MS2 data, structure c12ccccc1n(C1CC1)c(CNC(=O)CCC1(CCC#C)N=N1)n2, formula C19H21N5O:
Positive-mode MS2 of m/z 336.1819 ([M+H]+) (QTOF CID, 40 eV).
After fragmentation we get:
77.0394 7
91.0551 6
119.0608 2
129.0453 4
130.0656 6
131.0625 4
132.0682 3
143.0607 9
156.0688 40
169.0765 22
171.0922 100
